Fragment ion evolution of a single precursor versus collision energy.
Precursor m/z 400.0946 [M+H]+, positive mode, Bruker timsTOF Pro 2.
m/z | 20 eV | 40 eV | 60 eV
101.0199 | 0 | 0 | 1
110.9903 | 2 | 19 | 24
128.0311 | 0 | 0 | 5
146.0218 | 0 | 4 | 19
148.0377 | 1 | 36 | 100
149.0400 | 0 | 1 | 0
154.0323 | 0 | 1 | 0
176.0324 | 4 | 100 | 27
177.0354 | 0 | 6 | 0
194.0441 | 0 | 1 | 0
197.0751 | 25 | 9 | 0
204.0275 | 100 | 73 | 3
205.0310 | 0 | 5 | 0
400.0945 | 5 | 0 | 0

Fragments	176.0324 C7H5F3NO+; 148.0377 C6H5F3N+; 146.0218 C6H3F3N+; 110.9903 C5H3OS+
Formula	C17H16F3N3O3S
Smiles	FC(F)(F)c1ccc(=O)n(CC(=O)N2CCN(C(=O)c3cccs3)CC2)c1
Name	1-{2-oxo-2-[4-(thiophene-2-carbonyl)piperazin-1-yl]ethyl}-5-(trifluoromethyl)-1,2-dihydropyridin-2-one
